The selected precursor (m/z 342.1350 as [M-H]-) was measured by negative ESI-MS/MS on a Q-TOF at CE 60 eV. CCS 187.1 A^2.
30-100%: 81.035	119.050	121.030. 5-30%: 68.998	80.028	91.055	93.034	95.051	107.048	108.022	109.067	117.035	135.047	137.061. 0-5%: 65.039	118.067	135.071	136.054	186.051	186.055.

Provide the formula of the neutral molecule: C19H21NO5
Which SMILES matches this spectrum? CCc1ccc(C2COCCN2C(=O)Cc2cccc(C(=O)O)c2)o1
